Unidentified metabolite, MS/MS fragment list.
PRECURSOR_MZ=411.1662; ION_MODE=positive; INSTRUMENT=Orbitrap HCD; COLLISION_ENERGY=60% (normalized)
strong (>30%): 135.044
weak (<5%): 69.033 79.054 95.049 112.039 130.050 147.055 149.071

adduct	[M+H]+
formula	C21H22N4O5
smiles	O=C(CCCNC(=O)N1CC(=O)Nc2ccccc21)NCc1ccc2c(c1)OCO2
name	N-{4-[(1,3-benzodioxol-5-ylmethyl)amino]-4-oxobutyl}-3-hydroxyquinoxaline-1(2H)-carboxamide
